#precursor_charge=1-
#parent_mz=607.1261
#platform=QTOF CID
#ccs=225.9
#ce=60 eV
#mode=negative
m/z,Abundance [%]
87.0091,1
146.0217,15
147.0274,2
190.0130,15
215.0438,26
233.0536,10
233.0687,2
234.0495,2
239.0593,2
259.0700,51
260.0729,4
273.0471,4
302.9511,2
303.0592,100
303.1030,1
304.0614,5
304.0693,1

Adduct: [2M-H]-
Neutral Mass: 304.0671
Formula: C12H11F3N2O4
Rdbe: 7
Smiles: FC(F)(F)c1ccc(C(=O)N2CCOC(C(=O)O)C2)cn1
